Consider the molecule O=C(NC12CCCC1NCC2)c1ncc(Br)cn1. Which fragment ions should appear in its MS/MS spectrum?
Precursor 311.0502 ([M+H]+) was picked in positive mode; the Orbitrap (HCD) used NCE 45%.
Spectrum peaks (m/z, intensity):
110.0963 (100, C7H12N+), 201.9610 (18, C5H5BrN3O+), 81.0698 (13, C6H9+), 82.0650 (8, C5H8N+), 266.0287 (5, C11H13BrN3+), 93.0698 (5, C7H9+), 311.0501 (4, C12H16BrN4O+), 108.0807 (4, C7H10N+), 294.0238 (4, C12H13BrN3O+), 174.9503 (3), 69.0698 (3, C5H9+)
